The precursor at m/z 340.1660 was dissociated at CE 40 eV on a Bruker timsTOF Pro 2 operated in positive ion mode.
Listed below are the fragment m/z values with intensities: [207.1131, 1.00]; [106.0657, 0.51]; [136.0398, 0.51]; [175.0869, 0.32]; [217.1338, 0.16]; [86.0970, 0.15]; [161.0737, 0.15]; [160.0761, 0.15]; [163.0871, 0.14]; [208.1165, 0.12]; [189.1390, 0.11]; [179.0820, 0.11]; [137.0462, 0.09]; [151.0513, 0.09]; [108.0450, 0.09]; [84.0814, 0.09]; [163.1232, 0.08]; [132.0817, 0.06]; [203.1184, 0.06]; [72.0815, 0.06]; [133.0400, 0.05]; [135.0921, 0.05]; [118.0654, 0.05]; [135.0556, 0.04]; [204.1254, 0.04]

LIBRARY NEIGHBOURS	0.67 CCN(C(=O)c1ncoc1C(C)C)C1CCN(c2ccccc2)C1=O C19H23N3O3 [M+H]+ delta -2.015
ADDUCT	[M+H]+
NEUTRAL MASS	339.1583
FORMULA	C19H21N3O3
FRAGMENTS	207.1131 C11H15N2O2+; 136.0398 C7H6NO2+; 106.0657 C7H8N+
SMILES	c1cccc(N2CCC(N(CC)Cc3ncccc3C(=O)O)C2=O)c1
